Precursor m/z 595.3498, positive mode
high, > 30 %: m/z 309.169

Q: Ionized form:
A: [2M+Na]+
Q: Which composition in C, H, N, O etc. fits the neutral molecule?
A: C16H22N4O
Q: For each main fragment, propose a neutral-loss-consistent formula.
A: 309.169 C16H22N4NaO+
Q: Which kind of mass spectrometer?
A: Bruker timsTOF Pro 2
Q: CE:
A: 40 eV
Q: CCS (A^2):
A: 250.4
